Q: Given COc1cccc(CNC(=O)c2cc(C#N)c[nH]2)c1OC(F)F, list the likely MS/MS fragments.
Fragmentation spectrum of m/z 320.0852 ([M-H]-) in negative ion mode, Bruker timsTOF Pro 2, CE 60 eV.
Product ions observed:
masses = np.array([89.014,90.023,91.030,108.022,109.032,116.026,118.031,134.037,136.041,208.052])
heights = np.array([0.028,0.468,1.000,0.023,0.038,0.185,0.262,0.132,0.249,0.033])
ann = ["C5HN2-","C5H2N2-","C5H3N2-","","","C6H2N3-","","C6H4N3O-","","C12H6N3O-"]
Ion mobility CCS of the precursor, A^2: 174.5
